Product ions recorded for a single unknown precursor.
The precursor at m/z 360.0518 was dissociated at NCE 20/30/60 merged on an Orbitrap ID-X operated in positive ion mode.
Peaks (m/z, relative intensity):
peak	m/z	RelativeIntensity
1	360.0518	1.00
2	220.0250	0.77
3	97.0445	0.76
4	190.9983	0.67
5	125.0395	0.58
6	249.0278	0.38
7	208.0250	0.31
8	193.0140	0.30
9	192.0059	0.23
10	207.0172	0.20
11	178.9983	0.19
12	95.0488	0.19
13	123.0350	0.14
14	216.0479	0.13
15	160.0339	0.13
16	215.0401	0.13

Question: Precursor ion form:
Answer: [M+H-H2O]+
Question: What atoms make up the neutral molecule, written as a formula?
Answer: C18H16FNO3S2
Question: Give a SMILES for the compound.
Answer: c1cccc(F)c1OCC(=O)NCC(O)c1ccc(-c2cccs2)s1
